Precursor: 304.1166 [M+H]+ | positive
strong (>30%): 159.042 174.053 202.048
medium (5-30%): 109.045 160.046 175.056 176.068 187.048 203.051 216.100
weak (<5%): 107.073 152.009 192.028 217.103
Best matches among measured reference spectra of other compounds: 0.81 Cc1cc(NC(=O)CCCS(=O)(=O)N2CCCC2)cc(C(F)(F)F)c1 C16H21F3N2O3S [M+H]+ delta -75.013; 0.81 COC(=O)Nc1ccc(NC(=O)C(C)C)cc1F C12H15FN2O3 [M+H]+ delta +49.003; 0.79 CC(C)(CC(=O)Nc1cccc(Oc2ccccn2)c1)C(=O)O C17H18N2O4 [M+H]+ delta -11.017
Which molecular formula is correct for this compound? C14H16F3NO3
Fragment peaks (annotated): 202.048 C9H7F3NO+, 174.053 C8H7F3N+, 159.042 C8H6F3+
Structural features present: carboxylic acid, amide, benzene ring, trifluoromethyl
Identity: 2,2-dimethyl-3-{[2-methyl-5-(trifluoromethyl)phenyl]carbamoyl}propanoic acid
Give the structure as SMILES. Cc1ccc(C(F)(F)F)cc1NC(=O)CC(C)(C)C(=O)O
Instrument: Bruker timsTOF Pro 2
CE: 40 eV
Collision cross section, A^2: 168.3
